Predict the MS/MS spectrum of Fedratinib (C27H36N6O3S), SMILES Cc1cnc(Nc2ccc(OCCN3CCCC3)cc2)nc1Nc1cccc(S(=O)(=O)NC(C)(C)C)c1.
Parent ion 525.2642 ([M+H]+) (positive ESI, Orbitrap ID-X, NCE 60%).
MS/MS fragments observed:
  55.0540 (5%) "C4H7+"
  56.0492 (16%) "C3H6N+"
  69.0695 (3%) "C5H9+"
  70.0648 (12%) "C4H8N+"
  71.0726 (7%) "C4H9N+"
  84.0804 (25%) "C5H10N+"
  98.0960 (100%) "C6H12N+"
  317.1400 (3%) "C19H17N4O+"
